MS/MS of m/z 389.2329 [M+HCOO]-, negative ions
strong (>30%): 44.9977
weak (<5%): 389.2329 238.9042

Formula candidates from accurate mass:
C22H32O3 (-1.3 ppm), C16H33N4O2P (+1.7 ppm), C15H32N6OS (-3.3 ppm), C19H33FO4 (-4.6 ppm); 9 CHNOPSFCl formulas within 5 ppm
Formula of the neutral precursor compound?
C22H32O3
Class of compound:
Steroids and steroid derivatives / Pregnane steroids
Putative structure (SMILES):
CC(=O)C1CCC2C3CC(C)C4=CC(=O)CCC4(C)C3C(O)CC12C
Substance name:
medrysone
Which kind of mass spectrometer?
Orbitrap ID-X
Which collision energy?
merged NCE 15/20/60
